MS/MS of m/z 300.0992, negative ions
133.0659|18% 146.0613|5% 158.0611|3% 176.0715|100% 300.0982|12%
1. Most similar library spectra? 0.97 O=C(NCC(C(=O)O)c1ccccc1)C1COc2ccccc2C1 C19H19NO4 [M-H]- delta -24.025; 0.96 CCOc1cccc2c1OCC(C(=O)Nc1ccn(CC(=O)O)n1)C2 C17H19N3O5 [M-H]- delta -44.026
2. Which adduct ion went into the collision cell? [M-H]-
3. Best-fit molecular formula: C15H15N3O4
4. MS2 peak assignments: 176.0715 C10H10NO2-; 146.0613 C9H8NO-; 133.0659 C9H9O-
5. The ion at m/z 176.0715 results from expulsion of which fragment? C5H4N2O2
6. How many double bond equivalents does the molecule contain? 10
7. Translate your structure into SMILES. C1Oc2ccccc2CC1C(=O)Nc1ccn(CC(=O)O)n1
8. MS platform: Bruker timsTOF Pro 2
9. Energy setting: 20 eV
10. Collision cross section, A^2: 177.1
